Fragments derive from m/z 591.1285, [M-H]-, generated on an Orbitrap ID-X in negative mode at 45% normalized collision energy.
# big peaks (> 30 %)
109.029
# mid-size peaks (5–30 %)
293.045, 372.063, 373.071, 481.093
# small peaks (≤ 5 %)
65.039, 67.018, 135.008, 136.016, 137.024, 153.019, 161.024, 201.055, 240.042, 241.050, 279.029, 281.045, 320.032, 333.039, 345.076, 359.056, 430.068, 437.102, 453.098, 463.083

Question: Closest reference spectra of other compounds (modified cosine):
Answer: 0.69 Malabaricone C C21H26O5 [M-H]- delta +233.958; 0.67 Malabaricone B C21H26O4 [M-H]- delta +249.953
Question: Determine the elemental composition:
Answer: C34H24O10
Question: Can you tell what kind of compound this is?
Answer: Phenylpropanoids and polyketides / 2-arylbenzofuran flavonoids
Question: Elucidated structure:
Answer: CC12CC(c3ccc(O)cc3O1)C13OC1(c1ccc(O)cc1O)Oc1cc(-c4cc5ccc(O)cc5o4)cc(O)c1C3C2=O
Question: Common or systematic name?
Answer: Mulberrofuran q
